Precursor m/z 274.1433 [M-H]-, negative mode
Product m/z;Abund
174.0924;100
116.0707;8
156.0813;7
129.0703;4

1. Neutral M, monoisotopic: 275.1521
2. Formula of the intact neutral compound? C16H21NO3
3. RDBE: 7
4. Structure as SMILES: C1c2ccccc2CCC1C(=O)NC(C)C(C)C(=O)O
5. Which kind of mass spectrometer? Bruker timsTOF Pro 2
6. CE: 40 eV
7. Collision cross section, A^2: 172.3
